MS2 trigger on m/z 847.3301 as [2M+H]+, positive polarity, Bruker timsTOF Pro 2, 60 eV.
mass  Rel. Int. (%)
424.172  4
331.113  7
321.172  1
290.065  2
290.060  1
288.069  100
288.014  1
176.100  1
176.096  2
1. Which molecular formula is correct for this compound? C23H25N3O3S
2. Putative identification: N,4-dimethyl-N-(4-{1-methyl-1H,2H,3H,4H-pyrrolo[1,2-a]pyrazine-2-carbonyl}phenyl)benzene-1-sulfonamide
3. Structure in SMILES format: Cc1ccc(S(=O)(=O)N(C)c2ccc(C(=O)N3CCn4cccc4C3C)cc2)cc1
